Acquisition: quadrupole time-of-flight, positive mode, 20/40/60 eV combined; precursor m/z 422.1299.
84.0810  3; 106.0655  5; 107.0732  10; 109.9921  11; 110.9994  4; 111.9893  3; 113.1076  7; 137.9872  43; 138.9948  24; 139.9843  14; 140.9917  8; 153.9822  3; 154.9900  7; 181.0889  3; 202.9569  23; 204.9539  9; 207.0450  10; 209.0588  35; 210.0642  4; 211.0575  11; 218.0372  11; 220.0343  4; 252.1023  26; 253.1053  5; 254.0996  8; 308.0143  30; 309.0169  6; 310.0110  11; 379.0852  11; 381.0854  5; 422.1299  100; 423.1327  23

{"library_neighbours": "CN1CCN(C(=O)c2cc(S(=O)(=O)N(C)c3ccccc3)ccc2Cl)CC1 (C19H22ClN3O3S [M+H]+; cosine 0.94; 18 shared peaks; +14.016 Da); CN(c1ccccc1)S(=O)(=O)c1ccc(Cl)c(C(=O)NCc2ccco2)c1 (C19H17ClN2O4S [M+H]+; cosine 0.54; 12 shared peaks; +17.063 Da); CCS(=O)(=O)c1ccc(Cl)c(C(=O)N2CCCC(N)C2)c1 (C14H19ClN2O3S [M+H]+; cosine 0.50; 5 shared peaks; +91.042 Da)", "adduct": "[M+H]+", "formula": "C20H24ClN3O3S", "smiles": "CCN1CCN(C(=O)c2cc(S(=O)(=O)N(C)c3ccccc3)ccc2Cl)CC1", "name": "4-chloro-3-(4-ethylpiperazine-1-carbonyl)-N-methyl-N-phenylbenzene-1-sulfonamide"}
